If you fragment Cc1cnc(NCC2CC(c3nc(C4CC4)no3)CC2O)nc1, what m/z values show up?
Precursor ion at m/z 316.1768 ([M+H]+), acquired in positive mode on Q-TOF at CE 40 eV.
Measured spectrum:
77.039|142(C6H5+)  79.055|270(C6H7+)  93.045|122(C5H5N2+)
95.061|24(C5H7N2+)  105.034|25  107.050|277
110.072|419(C5H8N3+)  120.056|46(C6H6N3+)  122.072|1000(C6H8N3+)
148.088|26(C8H10N3+)  159.092|34(C10H11N2+)  186.103|66(C11H12N3+)
188.119|45(C11H14N3+)  189.103|30(C11H13N2O+)  198.103|23
214.098|89
